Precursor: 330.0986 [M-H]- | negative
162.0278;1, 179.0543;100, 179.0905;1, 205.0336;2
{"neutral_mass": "331.1056", "formula": "C13H13F4N5O", "fragments": "179.0543 C5H6F3N4-", "groups": "urea; benzene ring; trifluoromethyl; aryl fluoride", "smiles": "Cc1cccc(NC(=O)NC(C)c2nc(C(F)(F)F)n[nH]2)c1F", "instrument": "Orbitrap ID-X", "collision_energy": "20% (normalized)"}
